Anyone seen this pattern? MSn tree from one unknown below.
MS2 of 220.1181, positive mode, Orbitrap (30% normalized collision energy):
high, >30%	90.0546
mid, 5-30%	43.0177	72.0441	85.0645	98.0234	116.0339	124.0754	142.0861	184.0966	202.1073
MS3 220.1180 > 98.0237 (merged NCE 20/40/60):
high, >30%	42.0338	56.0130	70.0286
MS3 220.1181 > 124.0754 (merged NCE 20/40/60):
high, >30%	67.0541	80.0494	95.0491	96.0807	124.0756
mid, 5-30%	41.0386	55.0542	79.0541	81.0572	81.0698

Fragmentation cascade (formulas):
C9H18NO5+ -(C5H14O3)-> C4H4NO2+
C9H18NO5+ -(C2H8O4)-> C7H10NO+
{"adduct": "[M+H]+", "formula": "C9H17NO5", "class": "Organic oxygen compounds > Organooxygen compounds > Alcohols and polyols", "np_class": "Amino acids and Peptides > Small peptides", "smiles": "CC(C)(CO)C(O)C(=O)NCCC(=O)O", "name": "pantothenic acid", "reported_from": "Caenorhabditis elegans"}
